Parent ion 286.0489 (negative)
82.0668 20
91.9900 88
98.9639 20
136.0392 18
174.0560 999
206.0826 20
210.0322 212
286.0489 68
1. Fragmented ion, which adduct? [M-H]-
2. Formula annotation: C12H14ClNO5
3. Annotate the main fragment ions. 210.0322 C10H9ClNO2-, 174.0560 C10H8NO2-
4. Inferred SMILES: COCC1(C(=O)O)CCCN1C(=O)c1ccc(Cl)o1
5. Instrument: Bruker timsTOF Pro 2
6. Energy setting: stepped 20/40/60 eV
7. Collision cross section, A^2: 232.6
